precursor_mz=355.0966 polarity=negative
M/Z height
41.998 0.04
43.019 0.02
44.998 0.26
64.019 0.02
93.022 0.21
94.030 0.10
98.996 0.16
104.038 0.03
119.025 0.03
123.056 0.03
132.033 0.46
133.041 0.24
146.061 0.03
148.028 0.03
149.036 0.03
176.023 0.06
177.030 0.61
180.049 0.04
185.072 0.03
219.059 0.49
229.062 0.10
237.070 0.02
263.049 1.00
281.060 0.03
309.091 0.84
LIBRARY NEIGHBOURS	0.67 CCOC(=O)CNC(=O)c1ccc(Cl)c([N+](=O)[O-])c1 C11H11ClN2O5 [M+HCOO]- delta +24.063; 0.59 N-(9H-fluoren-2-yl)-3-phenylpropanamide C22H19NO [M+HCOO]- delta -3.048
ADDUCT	[M+HCOO]-
FORMULA	C14H18N2O4S
SMILES	n1ccc(C(=O)NCC(=O)OCC)cc1OC1CCSC1
INSTRUMENT	Orbitrap ID-X, MSn scans merged into one pseudo-MS2
COLLISION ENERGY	stepped or merged NCE 15/20/40/60
